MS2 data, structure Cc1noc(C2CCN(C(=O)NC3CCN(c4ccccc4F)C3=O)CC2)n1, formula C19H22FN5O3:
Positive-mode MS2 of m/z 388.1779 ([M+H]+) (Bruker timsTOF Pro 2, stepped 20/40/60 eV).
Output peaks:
msms = {122.041: 16, 151.087: 21, 168.113: 100, 178.067: 33, 193.078: 23, 194.092: 59, 221.072: 97, 388.178: 55}
